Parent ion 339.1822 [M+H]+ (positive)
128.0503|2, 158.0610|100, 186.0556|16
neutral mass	338.1743
candidate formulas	C19H22N4O2 (+1.9 ppm), C9H23FN10OS (-3.5 ppm), C11H27ClN8S (-5.5 ppm), C12H19FN10O (+6.5 ppm); 39 CHNOPSFCl formulas within 10 ppm
formula	C19H22N4O2
smiles	Cc1cc(NC(=O)COc2cccc3cccnc23)n(C(C)(C)C)n1
name	N-(1-tert-butyl-3-methyl-1H-pyrazol-5-yl)-2-(quinolin-8-yloxy)acetamide
instrument	Bruker timsTOF Pro 2
collision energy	40 eV
ccs	184.4
